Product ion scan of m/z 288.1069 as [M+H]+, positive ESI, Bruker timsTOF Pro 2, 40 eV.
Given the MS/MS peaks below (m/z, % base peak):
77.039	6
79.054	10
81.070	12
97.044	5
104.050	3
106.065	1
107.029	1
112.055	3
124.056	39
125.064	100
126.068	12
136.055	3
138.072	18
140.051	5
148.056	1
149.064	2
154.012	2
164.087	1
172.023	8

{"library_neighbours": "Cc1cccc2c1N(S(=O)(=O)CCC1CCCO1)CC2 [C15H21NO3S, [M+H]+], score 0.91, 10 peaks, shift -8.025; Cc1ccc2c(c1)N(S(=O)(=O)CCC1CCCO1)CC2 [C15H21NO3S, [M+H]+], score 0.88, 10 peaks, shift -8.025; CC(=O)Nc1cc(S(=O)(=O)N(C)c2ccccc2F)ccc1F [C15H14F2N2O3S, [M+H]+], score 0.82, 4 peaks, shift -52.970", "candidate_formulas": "C13H18FNO3S (+1.7 ppm), C10H23Cl2N3S (+2.3 ppm), C10H16F3NO5 (+5.5 ppm), C13H15F2NO4 (+9.4 ppm); 27 CHNOPSFCl formulas within 10 ppm", "formula": "C13H18FNO3S", "fragments": "172.023 C7H7FNOS+; 124.056 C7H7FN+; 112.055 C6H7FN+; 97.044 C6H6F+; 81.070 C6H9+; 79.054 C6H7+; 77.039 C6H5+", "diagnostic_ions": "77.039 = phenyl", "smiles": "Cc1cc(F)ccc1NS(=O)(=O)CC1CCCCO1"}
